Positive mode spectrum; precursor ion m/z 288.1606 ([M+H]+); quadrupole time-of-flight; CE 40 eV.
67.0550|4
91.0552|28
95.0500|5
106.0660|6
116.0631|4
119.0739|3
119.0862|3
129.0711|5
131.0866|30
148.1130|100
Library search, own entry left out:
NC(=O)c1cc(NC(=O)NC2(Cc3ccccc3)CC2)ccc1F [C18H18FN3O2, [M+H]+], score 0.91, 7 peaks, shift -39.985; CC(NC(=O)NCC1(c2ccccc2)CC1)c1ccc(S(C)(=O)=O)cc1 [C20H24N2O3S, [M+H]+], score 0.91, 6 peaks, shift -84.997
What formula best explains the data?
C17H21NO3
What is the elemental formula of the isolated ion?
C17H22NO3+
Please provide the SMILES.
CCC(CNC(=O)C1CC=CC1)(C(=O)O)c1ccccc1
